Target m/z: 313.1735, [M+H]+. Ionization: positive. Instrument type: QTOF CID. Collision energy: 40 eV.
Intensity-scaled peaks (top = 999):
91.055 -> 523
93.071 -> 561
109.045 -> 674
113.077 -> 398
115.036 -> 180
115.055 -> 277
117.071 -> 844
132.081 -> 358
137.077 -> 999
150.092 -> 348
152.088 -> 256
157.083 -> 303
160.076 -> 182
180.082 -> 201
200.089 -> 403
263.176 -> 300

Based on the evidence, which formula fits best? C16H22F2N2O2
Report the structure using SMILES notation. O=C(NCC1C2COCC12)N1C2CCC1CC1(C2)CC1(F)F
